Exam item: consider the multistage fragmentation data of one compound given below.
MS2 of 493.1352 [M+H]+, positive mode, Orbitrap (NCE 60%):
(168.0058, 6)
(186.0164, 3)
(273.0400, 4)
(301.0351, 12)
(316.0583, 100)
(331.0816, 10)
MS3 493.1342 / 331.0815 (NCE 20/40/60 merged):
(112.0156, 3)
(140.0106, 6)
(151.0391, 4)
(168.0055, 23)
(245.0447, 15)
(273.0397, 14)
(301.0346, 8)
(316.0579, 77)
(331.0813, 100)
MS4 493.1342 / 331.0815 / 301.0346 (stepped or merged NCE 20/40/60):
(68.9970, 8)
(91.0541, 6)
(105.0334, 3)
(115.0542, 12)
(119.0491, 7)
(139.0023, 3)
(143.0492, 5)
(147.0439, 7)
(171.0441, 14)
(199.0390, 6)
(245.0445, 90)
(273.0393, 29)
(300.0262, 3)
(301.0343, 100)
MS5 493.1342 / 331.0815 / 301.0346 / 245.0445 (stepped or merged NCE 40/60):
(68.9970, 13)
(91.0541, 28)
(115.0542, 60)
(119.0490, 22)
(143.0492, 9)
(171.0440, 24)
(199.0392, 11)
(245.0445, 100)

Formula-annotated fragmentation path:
C23H25O12+, minus C6H10O5 gives C17H15O7+, minus C2H6 gives C15H9O7+, minus C2O2 gives C13H9O5+
Formula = C23H24O12
Np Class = Shikimates and Phenylpropanoids; Flavonoids; Flavones
Smiles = COc1cc(-c2cc(=O)c3c(O)c(OC)c(OC4OC(CO)C(O)C(O)C4O)cc3o2)ccc1O
Name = jaceoside
